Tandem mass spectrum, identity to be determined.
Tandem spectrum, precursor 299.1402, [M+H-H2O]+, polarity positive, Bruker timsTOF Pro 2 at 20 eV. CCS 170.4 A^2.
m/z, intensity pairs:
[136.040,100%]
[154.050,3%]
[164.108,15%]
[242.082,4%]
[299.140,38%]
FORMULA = C17H20N2O4
SMILES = CC(C)Oc1cncc(C(=O)N2CCOC(c3ccco3)C2)c1
